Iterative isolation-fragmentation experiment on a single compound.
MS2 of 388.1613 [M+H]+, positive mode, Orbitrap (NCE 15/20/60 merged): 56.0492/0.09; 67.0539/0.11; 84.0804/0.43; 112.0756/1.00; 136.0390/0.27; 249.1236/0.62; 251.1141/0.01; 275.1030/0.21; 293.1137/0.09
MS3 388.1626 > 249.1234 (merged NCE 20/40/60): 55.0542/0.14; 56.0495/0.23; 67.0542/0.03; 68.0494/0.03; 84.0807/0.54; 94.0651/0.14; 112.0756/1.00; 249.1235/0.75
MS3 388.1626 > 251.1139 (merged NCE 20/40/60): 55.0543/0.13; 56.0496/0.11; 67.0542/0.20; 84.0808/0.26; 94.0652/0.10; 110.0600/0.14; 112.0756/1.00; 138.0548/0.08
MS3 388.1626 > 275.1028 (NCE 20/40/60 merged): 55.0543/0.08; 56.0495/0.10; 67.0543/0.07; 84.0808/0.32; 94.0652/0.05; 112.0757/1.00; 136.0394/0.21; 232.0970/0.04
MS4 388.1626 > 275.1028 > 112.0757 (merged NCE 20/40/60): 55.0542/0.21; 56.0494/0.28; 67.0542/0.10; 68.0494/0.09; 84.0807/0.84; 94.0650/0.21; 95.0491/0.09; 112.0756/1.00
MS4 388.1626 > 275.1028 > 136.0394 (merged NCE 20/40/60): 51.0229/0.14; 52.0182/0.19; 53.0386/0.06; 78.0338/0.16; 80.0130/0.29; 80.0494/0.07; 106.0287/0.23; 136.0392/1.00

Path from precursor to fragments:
C18H22N5O5+ -(C5H5N3O2)-> C13H17N2O3+
C18H22N5O5+ -(C7H7NO2)-> C11H15N4O3+
C18H22N5O5+ -(C4H7N3O)-> C14H15N2O4+ -(C8H5NO3)-> C6H10NO+
C18H22N5O5+ -(C4H7N3O)-> C14H15N2O4+ -(C7H9NO2)-> C7H6NO2+
FORMULA	C18H21N5O5
SMILES	c1(C)noc(CNC(=O)N2CCC(C(=O)Nc3ccc4c(c3)OCO4)CC2)n1
